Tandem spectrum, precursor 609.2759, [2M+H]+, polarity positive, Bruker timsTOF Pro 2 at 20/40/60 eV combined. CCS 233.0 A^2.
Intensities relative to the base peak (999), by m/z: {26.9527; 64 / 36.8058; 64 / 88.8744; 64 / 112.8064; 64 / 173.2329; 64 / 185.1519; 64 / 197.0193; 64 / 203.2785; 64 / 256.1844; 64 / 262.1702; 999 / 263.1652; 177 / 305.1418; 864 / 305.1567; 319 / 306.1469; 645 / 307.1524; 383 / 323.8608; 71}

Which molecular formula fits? C15H20N4OS
Major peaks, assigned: 305.1418 C15H21N4OS+
Sum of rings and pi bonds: 8
